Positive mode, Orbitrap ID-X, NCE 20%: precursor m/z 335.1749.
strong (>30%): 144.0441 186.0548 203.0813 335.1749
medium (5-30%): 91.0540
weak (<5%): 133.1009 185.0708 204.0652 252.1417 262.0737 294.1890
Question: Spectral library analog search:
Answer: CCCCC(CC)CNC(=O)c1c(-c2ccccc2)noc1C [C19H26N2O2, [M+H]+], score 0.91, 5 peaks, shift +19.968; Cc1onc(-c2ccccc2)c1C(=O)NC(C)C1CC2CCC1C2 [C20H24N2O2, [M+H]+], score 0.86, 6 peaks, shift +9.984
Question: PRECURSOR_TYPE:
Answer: [M+H]+
Question: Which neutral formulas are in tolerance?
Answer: C21H22N2O2 (-1.5 ppm), C15H27ClF4O (-3.1 ppm), C10H24F2N4O6 (+3.7 ppm), C8H21F3N8O3 (-3.7 ppm), C14H27FN4S2 (+4.5 ppm); 19 CHNOPSFCl formulas within 5 ppm
Question: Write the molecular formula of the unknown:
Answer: C21H22N2O2
Question: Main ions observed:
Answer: 203.0813 C11H11N2O2+, 186.0548 C11H8NO2+, 144.0441 C9H6NO+, 91.0540 C7H7+
Question: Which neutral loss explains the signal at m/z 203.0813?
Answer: C10H12
Question: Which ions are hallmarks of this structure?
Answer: 91.0540 = benzyl/tropylium
Question: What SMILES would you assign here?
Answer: Cc1onc(-c2ccccc2)c1C(=O)NC(C)CCc1ccccc1
